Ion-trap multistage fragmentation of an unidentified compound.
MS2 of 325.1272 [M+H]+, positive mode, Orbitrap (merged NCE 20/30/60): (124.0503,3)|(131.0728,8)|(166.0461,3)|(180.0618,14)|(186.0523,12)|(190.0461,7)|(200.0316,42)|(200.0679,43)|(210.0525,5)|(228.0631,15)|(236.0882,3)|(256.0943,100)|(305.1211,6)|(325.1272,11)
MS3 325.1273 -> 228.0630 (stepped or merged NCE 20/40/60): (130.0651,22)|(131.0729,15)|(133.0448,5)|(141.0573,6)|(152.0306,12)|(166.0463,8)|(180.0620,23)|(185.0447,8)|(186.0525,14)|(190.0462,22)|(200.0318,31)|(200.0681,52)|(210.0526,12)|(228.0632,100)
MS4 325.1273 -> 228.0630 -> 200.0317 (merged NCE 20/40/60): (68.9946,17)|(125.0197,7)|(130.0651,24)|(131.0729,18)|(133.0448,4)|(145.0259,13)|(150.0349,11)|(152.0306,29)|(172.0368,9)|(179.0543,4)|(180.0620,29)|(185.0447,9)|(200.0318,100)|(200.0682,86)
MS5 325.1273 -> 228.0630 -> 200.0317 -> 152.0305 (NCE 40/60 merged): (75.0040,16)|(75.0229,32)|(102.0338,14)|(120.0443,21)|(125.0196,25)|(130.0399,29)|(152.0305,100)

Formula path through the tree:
C15H16F3N4O+ -(C4H7N3)-> C11H9F3NO+ -(C2H4)-> C9H5F3NO+ -(CHFO)-> C8H4F2N+
FORMULA	C15H15F3N4O
SMILES	O=C(CCn1ccnn1)N1CCCc2cc(C(F)(F)F)ccc21
